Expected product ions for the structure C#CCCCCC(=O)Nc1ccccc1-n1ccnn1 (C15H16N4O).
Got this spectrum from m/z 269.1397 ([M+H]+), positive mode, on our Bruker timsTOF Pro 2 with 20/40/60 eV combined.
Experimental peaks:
m/e  I(rel)
161.0825  1000
133.0761  404
79.0542  171
132.0683  171
77.0386  131
92.0496  128
116.0498  106
131.0609  103
Ion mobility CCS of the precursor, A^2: 157.0
